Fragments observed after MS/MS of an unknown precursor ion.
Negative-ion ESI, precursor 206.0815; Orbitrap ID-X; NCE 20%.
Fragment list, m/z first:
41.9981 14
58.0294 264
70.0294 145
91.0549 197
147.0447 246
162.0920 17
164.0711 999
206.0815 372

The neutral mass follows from [M-H]- as 206.0815 + 1.0073 = 207.0888 Da.
4 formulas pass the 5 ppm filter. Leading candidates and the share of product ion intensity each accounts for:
C6H14ClN5O +0.4 ppm, 89%
C5H14N5O2P +1.3 ppm, 99%
C11H13NO3 -3.7 ppm, 100%
Formula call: C11H13NO3 | -3.7 ppm | RDBE 6
Diagnostic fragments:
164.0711 C9H10NO2-, loss of ketene (C2H2O)
147.0447 C9H7O2-, loss of C2H5NO
91.0549 C7H7-, loss of C4H5NO3
70.0294 C3H4NO-, loss of C8H8O2
58.0294 C2H4NO-, loss of C9H8O2
NPClassifier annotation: Amino acids and Peptides / Small peptides
The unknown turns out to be N-Acetyl-L-phenylalanine; its formula is C11H13NO3 and its SMILES is CC(=O)NC(Cc1ccccc1)C(=O)O.
